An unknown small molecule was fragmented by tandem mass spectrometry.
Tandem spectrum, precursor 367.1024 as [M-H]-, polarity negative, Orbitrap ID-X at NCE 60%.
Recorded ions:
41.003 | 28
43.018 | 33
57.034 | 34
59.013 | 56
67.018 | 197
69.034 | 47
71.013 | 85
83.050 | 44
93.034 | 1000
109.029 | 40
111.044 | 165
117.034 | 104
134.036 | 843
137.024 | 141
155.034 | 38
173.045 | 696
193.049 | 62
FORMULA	C17H20O9
GROUPS	carboxylic acid; ester; phenol; alcohol; methoxy; benzene ring
SMILES	COc1cc(C=CC(=O)OC2C(O)CC(O)(C(=O)O)CC2O)ccc1O
NAME	4-Feruloylquinic acid
